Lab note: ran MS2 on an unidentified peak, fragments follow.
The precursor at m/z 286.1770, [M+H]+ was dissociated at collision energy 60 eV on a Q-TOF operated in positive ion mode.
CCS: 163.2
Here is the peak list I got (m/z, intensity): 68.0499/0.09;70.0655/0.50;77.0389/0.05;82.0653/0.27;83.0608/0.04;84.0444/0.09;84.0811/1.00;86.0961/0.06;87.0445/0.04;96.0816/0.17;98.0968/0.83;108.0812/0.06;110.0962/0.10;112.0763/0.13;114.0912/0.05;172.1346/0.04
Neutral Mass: 285.1689
Precursor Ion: C13H24N3O4+
Fragments: 98.0968 C6H12N+, 96.0816 C6H10N+, 84.0811 C5H10N+, 82.0653 C5H8N+, 70.0655 C4H8N+
Formula: C13H23N3O4
Rdbe: 4
Groups: methoxy; tertiary amine; morpholine
Smiles: COCc1nc(CN2CC(COC)OC(C)(C)C2)no1
